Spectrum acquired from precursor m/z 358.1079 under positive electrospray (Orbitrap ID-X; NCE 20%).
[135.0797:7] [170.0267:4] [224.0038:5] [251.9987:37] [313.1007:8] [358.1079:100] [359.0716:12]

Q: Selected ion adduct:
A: [M+Na]+
Q: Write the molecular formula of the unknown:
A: C17H21NO4S
Q: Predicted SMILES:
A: Cc1ccccc1OCC(=O)NCC(OCCO)c1ccsc1
